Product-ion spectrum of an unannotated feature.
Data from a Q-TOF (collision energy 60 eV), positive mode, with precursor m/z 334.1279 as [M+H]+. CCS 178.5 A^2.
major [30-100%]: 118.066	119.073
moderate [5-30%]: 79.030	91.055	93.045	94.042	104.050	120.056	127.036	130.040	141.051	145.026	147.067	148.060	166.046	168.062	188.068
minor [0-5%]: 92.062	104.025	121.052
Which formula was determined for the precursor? C16H15F3N5+
Annotate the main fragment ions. 188.068 C9H9F3N+; 168.062 C9H8F2N+; 147.067 C7H7N4+; 145.026 C7H4F3+; 127.036 C7H5F2+; 120.056 C6H6N3+; 118.066 C8H8N+; 79.030 C4H3N2+
Neutral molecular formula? C16H14F3N5
DBE: 11
Connectivity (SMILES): C1CN(c2ccc(C(F)(F)F)cc2)CCN1c1nccnc1C#N
